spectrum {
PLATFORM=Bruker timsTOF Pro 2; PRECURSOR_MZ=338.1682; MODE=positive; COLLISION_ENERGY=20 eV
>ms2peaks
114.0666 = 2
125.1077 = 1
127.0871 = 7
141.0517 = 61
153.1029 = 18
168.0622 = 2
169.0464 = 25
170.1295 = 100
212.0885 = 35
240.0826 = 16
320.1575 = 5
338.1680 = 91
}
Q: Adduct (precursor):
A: [M+H]+
Q: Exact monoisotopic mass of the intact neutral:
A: 337.1602
Q: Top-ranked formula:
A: C17H21F2N3O2
Q: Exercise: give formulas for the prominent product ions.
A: 212.0885 C11H12F2NO+, 170.1295 C8H16N3O+, 169.0464 C9H7F2O+, 141.0517 C8H7F2+, 127.0871 C6H11N2O+
Q: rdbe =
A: 8
Q: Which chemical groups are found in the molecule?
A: amide, benzene ring, aryl fluoride
Q: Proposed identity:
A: N-[1-(3-tert-butyl-1,2,4-oxadiazol-5-yl)ethyl]-3-(2,3-difluorophenyl)propanamide
Q: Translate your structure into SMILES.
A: CC(NC(=O)CCc1cccc(F)c1F)c1nc(C(C)(C)C)no1
